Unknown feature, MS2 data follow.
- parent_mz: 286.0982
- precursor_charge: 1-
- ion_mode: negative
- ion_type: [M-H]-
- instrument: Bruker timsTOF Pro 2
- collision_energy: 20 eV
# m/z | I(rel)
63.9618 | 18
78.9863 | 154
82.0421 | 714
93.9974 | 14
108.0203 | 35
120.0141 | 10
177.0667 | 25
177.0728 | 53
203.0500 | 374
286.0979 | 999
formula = C10H17N5O3S
rdbe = 5
groups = sulfonamide, urea, piperidine, pyrazole
smiles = CS(=O)(=O)N1CCC(NC(=O)Nc2cn[nH]c2)CC1
